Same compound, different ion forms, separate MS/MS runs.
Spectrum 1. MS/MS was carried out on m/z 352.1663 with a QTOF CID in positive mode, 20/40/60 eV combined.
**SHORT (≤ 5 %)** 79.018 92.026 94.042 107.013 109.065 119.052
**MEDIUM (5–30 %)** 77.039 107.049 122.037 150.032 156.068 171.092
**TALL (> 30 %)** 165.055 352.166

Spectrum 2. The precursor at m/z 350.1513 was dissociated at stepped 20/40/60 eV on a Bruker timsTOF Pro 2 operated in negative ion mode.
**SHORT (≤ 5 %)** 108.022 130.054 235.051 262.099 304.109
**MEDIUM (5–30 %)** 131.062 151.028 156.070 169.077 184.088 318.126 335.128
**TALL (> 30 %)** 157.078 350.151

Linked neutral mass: 351.1590 from 352.1663 as [M+H]+; 351.1586 from 350.1513 as [M-H]-
Question: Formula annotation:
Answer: C20H21N3O3
Question: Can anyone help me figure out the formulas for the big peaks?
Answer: from the [M-H]- precursor, 335.128 C19H17N3O3-, 318.126 C19H16N3O2-, 169.077 C11H9N2-, 157.078 C10H9N2-, 156.070 C10H8N2-
Question: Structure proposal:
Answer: c1ccc2nc(C3CCCN3C(=O)c3cc(OC)ccc3OC)[nH]c2c1
